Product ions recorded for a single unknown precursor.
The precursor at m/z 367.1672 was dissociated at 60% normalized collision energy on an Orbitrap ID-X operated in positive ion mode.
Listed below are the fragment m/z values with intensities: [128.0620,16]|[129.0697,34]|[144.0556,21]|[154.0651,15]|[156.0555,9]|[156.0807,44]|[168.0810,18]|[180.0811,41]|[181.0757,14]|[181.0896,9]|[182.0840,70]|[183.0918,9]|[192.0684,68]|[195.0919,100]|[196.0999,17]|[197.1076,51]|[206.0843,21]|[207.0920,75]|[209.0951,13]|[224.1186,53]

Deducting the [M+H]+ adduct from the precursor gives 367.1672 - 1.0073 = 366.1599 Da.
My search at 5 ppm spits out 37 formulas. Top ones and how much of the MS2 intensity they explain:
C19H19FN6O -1.4 ppm, 100%
C22H18N6 +1.7 ppm, 99%
C21H23ClN4 -3.3 ppm, 99%
Coverage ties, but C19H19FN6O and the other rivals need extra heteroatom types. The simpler C22H18N6 is right (+1.7 ppm; RDBE 17).
My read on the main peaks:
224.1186 C14H14N3+, loss of C8H5N3
207.0920 C14H11N2+, loss of C8H8N4
206.0843 C14H10N2+, loss of C8H9N4
182.0840 C12H10N2+, loss of C10H9N4
156.0807 C11H10N+, loss of C11H9N5
129.0697 C10H9+, loss of C12H10N6
128.0620 C10H8+, loss of C12H11N6
On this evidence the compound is Rilpivirine (C22H18N6), SMILES c1cc(C#N)ccc1Nc1nccc(Nc2c(C)cc(C=CC#N)cc2C)n1.
Structural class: Benzonitriles
